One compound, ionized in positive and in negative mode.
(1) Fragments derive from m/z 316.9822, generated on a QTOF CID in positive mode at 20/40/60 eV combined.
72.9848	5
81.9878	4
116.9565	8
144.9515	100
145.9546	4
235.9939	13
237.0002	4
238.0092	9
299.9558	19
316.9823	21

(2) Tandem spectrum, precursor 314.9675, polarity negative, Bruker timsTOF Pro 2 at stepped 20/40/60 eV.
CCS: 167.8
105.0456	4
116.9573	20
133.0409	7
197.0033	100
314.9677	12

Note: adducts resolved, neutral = 315.9749 from 316.9822 as [M+H]+; 315.9748 from 314.9675 as [M-H]-.
FORMULA	C11H9ClN2O3S2
FRAGMENTS	from the [M+H]+ precursor, 299.9558 C11H7ClNO3S2+, 238.0092 C11H9ClNOS+, 235.9939 C11H7ClNOS+, 144.9515 C5H2ClOS+, 116.9565 C4H2ClS+
SMILES	NS(=O)(=O)c1ccc(NC(=O)c2sccc2Cl)cc1
